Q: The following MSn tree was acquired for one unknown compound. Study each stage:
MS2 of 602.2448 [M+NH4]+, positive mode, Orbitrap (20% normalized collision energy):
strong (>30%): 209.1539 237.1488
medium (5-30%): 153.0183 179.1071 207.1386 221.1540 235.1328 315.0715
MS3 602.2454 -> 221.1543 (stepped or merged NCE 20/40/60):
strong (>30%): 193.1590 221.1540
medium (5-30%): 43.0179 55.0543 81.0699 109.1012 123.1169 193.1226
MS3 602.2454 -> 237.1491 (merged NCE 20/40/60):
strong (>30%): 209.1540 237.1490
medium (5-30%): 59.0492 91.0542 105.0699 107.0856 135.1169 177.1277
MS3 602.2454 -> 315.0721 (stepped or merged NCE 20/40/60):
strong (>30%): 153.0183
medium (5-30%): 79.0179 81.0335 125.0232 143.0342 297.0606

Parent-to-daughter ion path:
C27H40NO14+ -(C13H19NO12)-> C14H21O2+
C27H40NO14+ -(C13H19NO11)-> C14H21O3+
C27H40NO14+ -(C14H25NO5)-> C13H15O9+
FORMULA: C27H36O14
SMILES: CC(C)(O)C=C1C(=O)C(C)(C)C(=O)C(C)(C)C1(O)OC1OC(COC(=O)c2cc(O)c(O)c(O)c2)C(O)C(O)C1O
